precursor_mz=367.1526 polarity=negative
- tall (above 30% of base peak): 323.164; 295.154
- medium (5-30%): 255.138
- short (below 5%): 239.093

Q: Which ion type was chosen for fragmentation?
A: [M-H]-
Q: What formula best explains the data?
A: C18H20N6O3
Q: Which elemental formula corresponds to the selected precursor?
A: C18H19N6O3-
Q: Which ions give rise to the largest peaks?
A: 323.164 C17H19N6O-
Q: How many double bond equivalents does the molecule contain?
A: 12
Q: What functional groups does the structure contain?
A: carboxylic acid, amide, benzene ring, pyrazole
Q: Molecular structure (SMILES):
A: Cc1cc(C(=O)Nc2cccc(-n3cc(C(=O)O)nn3)c2)nn1C(C)(C)C
Q: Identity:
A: 1-[3-(1-tert-butyl-5-methyl-1H-pyrazole-3-amido)phenyl]-1H-1,2,3-triazole-4-carboxylic acid
Q: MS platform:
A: Bruker timsTOF Pro 2
Q: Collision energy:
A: 20 eV
Q: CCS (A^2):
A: 215.2
